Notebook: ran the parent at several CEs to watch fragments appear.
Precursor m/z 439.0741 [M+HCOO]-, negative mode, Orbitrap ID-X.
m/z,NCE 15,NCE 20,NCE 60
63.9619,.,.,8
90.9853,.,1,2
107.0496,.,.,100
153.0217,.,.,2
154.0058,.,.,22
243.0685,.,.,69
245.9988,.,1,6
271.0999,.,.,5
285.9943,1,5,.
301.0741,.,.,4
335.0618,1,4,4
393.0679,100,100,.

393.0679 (C18H18ClN2O4S-) is most intense at low collision energy but is overtaken by 107.0496 (C7H7O-) at high collision energy.
fragments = 393.0679 C18H18ClN2O4S-; 243.0685 C14H12ClN2-; 154.0058 C7H5ClNO-; 107.0496 C7H7O-
formula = C18H19ClN2O4S
smiles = Cc1cccc(OCC(=O)Nc2ccc(Cl)c(N3CCCS3(=O)=O)c2)c1
